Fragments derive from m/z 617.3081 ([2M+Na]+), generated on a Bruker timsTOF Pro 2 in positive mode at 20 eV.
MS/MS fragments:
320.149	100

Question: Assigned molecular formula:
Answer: C16H19N5O
